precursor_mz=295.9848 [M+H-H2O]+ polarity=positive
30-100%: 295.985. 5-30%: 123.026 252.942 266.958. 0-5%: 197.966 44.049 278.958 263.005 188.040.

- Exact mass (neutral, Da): 312.9884
- Deduce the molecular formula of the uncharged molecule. C11H12BrN3OS
- Which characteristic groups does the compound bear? alcohol, thiophene, pyrimidine, aryl bromide
- Elucidated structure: CC(O)(CNc1ncc(Br)cn1)c1cccs1
- Which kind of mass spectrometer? Orbitrap ID-X
- CE: NCE 20
